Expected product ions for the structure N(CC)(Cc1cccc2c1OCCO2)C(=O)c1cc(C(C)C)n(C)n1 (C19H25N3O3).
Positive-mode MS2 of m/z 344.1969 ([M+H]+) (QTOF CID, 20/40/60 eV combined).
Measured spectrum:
- Strong (>30%): 149.0603
- Medium (5-30%): 77.0386; 105.0336; 299.1390
- Weak (<5%): 91.0542; 93.0700; 103.0544; 121.0651; 344.1967
